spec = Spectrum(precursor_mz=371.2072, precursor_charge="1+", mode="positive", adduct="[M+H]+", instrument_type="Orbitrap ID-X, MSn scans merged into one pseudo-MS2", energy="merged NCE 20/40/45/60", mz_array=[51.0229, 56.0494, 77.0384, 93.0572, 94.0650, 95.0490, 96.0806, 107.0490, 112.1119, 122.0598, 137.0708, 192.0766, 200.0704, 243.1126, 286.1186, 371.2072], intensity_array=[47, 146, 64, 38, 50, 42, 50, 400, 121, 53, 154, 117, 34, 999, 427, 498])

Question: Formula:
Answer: C20H26N4O3
Question: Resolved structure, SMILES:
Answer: CN1C(=O)NC(c2ccc(O)cc2)C2=C1CN(CCN1CCCCC1)C2=O
